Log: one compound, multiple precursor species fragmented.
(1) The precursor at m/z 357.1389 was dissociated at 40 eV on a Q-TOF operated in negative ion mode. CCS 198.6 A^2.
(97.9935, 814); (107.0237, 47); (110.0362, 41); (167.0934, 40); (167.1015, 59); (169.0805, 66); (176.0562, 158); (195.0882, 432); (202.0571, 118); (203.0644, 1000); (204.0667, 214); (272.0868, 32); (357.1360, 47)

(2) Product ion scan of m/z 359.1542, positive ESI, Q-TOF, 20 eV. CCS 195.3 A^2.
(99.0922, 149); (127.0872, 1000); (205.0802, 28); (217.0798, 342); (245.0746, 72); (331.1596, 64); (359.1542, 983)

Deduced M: 358.1462 from 357.1389 as [M-H]-; 358.1469 from 359.1542 as [M+H]+.
formula	C18H22N4O2S
fragments	from the [M+H]+ precursor, 331.1596 C17H23N4OS+; 245.0746 C13H13N2OS+; 217.0798 C12H13N2S+; 127.0872 C6H11N2O+; 99.0922 C5H11N2+
smiles	Cc1cccc(Cc2cnc(NC(=O)CN3CCN(C)C(=O)C3)s2)c1
